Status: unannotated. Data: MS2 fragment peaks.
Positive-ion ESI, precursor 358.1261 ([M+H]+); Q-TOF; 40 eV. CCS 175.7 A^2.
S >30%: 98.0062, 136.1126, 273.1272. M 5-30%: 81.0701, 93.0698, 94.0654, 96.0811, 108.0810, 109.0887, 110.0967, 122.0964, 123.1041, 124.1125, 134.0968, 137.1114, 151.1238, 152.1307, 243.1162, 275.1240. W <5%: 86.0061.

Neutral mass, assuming [M+H]+: 358.1261 - 1.0073 = 357.1188 Da.
Elemental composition C15H23N3O3S2 (+2.1 ppm, RDBE 6), picked from 81 formulas within 10 ppm.
Working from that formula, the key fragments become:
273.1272 C12H21N2O3S+, loss of C3H3NS
136.1126 C9H14N+, loss of C6H10N2O3S2
124.1125 C8H14N+, loss of C7H10N2O3S2
108.0810 C7H10N+, loss of C8H14N2O3S2
98.0062 C4H4NS+, loss of C11H20N2O3S
Substructures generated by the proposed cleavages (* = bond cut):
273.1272 *CN(C)C1CC12CCN(S(=O)(=O)C1COC1)CC2
108.0810 *C1CC12CCN(*)CC2
98.0062 *Cc1nccs1
Taken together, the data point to CN(Cc1nccs1)C1CC12CCN(S(=O)(=O)C1COC1)CC2 (C15H23N3O3S2).
